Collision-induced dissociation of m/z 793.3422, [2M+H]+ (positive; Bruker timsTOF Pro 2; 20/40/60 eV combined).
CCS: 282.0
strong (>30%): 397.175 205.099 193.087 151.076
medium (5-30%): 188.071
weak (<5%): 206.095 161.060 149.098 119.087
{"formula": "C22H24N2O5", "fragments": "397.175 C22H25N2O5+; 193.087 C11H13O3+; 151.076 C9H11O2+", "smiles": "COC(=O)CC(NC(=O)c1ccc2c(c1)CCN2C(C)=O)c1ccc(OC)cc1", "name": "methyl 3-[(1-acetyl-2,3-dihydro-1H-indol-5-yl)formamido]-3-(4-methoxyphenyl)propanoate"}
